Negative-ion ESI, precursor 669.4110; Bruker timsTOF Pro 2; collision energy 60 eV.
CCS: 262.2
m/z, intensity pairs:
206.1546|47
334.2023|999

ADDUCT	[2M-H]-
FORMULA	C19H29NO4
RDBE	6
SMILES	CC12CC3CC(C)(C1)CC(C(=O)N1CCC(O)(C(=O)O)CC1)(C3)C2
